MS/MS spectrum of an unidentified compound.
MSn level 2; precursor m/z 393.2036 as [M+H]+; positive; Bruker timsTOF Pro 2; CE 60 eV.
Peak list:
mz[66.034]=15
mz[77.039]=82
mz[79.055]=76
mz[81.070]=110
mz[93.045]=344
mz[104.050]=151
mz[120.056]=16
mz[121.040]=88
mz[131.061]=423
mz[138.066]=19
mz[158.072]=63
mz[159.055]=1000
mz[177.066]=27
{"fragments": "159.055 C9H7N2O+, 131.061 C8H7N2+, 104.050 C7H6N+, 93.045 C5H5N2+, 81.070 C6H9+", "formula": "C21H24N6O2", "rdbe": "13", "groups": "amide; pyridine; imidazole", "smiles": "Cc1ccn2cc(C(=O)NC3CCCCC3NC(=O)c3cnc(C)cn3)nc2c1", "name": "rac-5-methyl-N-[(1R,2R)-2-{7-methylimidazo[1,2-a]pyridine-2-amido}cyclohexyl]pyrazine-2-carboxamide"}
